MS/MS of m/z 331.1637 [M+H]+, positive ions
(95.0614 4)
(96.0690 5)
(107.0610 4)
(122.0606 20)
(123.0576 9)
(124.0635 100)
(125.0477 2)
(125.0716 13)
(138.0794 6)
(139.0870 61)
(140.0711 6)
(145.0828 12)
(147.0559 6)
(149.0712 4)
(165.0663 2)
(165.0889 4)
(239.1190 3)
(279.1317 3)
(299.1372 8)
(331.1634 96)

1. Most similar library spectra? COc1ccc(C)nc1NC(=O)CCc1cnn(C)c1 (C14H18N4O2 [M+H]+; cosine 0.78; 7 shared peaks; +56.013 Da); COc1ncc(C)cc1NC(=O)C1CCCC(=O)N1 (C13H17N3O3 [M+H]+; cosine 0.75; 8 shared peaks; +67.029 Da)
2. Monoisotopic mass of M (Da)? 330.1555
3. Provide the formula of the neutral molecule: C16H21F3N2O2
4. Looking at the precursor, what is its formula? C16H22F3N2O2+
5. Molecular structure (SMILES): c1cc(OC)nc(C)c1NC(=O)CC1CCC(C(F)(F)F)CC1
6. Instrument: Bruker timsTOF Pro 2
7. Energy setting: 40 eV
8. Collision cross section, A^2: 180.8
